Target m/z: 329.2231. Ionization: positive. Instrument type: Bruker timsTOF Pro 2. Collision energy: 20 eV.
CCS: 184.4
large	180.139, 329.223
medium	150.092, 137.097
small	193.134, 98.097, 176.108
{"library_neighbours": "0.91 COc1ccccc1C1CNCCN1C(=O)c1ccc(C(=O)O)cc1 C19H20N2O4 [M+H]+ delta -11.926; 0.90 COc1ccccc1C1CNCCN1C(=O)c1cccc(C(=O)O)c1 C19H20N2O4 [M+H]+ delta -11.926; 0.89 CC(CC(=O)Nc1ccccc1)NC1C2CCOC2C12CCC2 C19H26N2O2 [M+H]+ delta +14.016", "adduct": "[M+H]+", "formula": "C20H28N2O2", "precursor_ion": "C20H29N2O2+", "smiles": "CC(CC(=O)N(C)c1ccccc1)NC1C2CCOC2C12CCC2"}
